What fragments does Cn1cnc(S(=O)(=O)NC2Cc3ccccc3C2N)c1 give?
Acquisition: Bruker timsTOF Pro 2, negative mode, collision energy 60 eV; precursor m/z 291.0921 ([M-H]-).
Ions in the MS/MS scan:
DOMINANT, >30%: 77.966
INTERMEDIATE, 5-30%: 81.046, 81.050, 160.018, 160.025
MINOR, <5%: 145.009
Collision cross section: 164.3
